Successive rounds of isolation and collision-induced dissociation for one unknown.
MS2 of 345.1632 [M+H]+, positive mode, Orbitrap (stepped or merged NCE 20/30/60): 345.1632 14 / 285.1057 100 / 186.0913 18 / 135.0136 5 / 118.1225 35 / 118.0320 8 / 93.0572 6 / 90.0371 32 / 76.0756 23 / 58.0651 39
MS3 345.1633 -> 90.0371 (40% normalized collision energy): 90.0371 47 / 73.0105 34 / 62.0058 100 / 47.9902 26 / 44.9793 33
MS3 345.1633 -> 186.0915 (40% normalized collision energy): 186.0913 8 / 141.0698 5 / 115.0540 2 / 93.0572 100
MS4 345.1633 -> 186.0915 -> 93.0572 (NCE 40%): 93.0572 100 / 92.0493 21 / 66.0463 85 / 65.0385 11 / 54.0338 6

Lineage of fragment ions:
C19H25N2O2S+ -(C16H17NO2)-> C3H8NS+
C19H25N2O2S+ -(C7H13NOS)-> C12H12NO+ -(C6H5O)-> C6H7N+
Molecular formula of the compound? C19H24N2O2S. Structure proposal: CC(C)OCCCNC(=S)Nc1ccc(Oc2ccccc2)cc1.
